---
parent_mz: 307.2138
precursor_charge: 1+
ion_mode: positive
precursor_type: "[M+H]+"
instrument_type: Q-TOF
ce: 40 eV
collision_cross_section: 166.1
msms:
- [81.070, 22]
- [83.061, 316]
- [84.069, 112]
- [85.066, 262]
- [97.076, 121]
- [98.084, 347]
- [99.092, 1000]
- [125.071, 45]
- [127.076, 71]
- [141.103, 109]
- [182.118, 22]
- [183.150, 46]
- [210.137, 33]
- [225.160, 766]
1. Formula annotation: C16H26N4O2
2. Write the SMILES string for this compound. CN1CCN(C(=O)CC2CCCCO2)CC1c1nccn1C
